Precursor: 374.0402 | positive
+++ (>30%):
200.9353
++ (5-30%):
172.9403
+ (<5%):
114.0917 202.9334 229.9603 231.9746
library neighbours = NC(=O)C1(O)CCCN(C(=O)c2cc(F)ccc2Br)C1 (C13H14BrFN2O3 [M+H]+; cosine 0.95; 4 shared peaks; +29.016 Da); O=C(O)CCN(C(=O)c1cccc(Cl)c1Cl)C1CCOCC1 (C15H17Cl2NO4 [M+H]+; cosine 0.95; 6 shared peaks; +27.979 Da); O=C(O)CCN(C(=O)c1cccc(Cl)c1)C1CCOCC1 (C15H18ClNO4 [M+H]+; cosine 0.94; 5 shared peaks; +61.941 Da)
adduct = [M+H]+
formula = C15H17BrFNO4
fragments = 200.9353 C7H3BrFO+; 172.9403 C6H3BrF+
rdbe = 7
groups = carboxylic acid; amide; benzene ring; aryl fluoride; aryl bromide
smiles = O=C(O)CCN(C(=O)c1ccc(Br)c(F)c1)C1CCOCC1
instrument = Bruker timsTOF Pro 2
collision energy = 40 eV
ccs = 175.2
